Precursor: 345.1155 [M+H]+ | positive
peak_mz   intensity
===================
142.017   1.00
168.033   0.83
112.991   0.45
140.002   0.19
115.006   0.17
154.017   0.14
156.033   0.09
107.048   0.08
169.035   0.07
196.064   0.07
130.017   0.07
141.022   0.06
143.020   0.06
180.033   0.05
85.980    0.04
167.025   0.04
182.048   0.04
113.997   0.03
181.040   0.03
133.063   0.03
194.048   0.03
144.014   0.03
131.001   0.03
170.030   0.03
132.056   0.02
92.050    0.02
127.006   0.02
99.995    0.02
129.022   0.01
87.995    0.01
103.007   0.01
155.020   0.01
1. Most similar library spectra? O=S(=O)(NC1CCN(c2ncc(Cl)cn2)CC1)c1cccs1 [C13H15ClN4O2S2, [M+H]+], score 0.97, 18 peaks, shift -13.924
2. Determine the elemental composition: C14H21ClN4O2S
3. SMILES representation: O=S(=O)(C1CCN(c2ncc(Cl)cn2)CC1)N1CCCCC1
4. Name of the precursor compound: 5-chloro-2-[4-(piperidine-1-sulfonyl)piperidin-1-yl]pyrimidine
5. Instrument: Bruker timsTOF Pro 2
6. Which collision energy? 60 eV
7. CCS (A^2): 176.0
